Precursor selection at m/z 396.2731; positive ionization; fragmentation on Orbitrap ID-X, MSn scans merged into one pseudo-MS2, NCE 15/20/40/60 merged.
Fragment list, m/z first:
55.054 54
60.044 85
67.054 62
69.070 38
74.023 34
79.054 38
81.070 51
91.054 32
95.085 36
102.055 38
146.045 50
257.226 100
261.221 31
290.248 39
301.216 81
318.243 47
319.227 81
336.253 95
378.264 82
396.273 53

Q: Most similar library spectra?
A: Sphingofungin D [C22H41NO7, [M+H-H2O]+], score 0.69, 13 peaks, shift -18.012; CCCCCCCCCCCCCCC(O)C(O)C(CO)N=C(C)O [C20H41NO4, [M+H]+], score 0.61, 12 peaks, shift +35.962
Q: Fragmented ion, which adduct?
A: [M+H-2H2O]+
Q: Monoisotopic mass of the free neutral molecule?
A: 431.2883
Q: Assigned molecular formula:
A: C22H41NO7
Q: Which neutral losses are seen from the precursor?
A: H2O (water) to 378.264; C2H4O2 (acetic acid) to 336.253
Q: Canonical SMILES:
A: CCCCCCC(O)CCCCCCC=CC(O)C(OC(C)=O)C(O)C(N)C(=O)O
Q: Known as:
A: Fumifungin
